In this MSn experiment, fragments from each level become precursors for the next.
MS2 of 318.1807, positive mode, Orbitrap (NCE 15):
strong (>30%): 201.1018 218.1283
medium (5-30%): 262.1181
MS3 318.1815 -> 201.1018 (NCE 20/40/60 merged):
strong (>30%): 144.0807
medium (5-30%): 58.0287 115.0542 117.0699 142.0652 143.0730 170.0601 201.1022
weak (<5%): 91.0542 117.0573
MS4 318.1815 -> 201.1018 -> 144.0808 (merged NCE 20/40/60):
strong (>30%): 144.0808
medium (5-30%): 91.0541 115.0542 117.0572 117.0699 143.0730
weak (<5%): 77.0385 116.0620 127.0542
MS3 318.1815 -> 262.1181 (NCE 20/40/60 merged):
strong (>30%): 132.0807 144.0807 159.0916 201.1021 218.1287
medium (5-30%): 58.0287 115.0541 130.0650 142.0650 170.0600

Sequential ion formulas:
C17H24N3O3+ -(C5H11NO2)-> C12H13N2O+ -(C2H3NO)-> C10H10N+
C17H24N3O3+ -(C4H8)-> C13H16N3O3+
Question: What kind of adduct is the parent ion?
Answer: [M+H]+
Question: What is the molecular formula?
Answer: C17H23N3O3
Question: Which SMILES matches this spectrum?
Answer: N(C)C(=O)C(Cc1c[nH]c2ccccc12)NC(=O)OC(C)(C)C
